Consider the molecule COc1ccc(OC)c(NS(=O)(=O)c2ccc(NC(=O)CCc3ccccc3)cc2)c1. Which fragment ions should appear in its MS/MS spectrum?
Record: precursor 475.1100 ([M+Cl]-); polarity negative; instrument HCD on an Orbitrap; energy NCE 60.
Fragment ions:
High, over 30%	409.086 [C21H17N2O5S-],223.099
Mid, 5 to 30%	123.032,318.113,345.124,122.024,224.107,239.094,195.081,288.070 [C15H14NO3S-]
